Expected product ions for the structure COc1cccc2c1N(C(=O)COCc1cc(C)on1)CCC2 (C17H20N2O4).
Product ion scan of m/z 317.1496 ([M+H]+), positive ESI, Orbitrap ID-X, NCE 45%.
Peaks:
114.0548	100% C5H8NO2+
126.0547	29% C6H8NO2+
176.1070	12% C11H14NO+
43.0178	7% C2H3O+
189.0787	5% C11H11NO2+
161.0834	4% C10H11NO+
232.0905	4%
96.0442	4% C5H6NO+
163.0994	2% C10H13NO+
